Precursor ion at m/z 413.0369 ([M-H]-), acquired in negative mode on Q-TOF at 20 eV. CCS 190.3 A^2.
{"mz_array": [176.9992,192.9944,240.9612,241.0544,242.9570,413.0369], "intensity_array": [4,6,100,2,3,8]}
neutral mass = 414.0432
candidate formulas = C16H13F3N4O2S2 (+2.4 ppm), C18H12ClFN6OS (-5.8 ppm), C10H18F3N2O8PS (-7.7 ppm); 295 CHNOPSFCl formulas within 10 ppm
formula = C16H13F3N4O2S2
name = N-(1-benzyl-1H-1,2,3-triazol-4-yl)-4-[(trifluoromethyl)sulfanyl]benzene-1-sulfonamide
smiles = c1c(NS(=O)(=O)c2ccc(SC(F)(F)F)cc2)nnn1Cc1ccccc1
